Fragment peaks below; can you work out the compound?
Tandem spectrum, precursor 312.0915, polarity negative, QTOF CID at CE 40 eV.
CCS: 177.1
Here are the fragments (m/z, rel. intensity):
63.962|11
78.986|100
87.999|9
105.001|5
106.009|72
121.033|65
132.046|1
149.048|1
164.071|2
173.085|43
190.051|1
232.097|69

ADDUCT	[M-H]-
FORMULA	C14H19NO5S
SMILES	c1(C)cc(NC(=O)C(C)(C)S(C)(=O)=O)ccc1C(=O)OC
